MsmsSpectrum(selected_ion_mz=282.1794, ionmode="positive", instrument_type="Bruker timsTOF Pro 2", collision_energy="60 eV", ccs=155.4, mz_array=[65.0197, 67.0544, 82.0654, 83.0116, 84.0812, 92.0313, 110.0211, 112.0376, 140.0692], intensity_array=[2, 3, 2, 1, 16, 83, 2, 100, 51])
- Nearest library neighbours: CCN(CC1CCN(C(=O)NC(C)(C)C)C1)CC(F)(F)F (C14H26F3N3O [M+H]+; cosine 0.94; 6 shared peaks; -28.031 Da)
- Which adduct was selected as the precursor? [M+H]+
- Calc. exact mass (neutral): 281.1715
- Which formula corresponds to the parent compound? C12H22F3N3O
- Deduced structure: CCNC(=O)N1CCC(CN(CC)CC(F)(F)F)C1
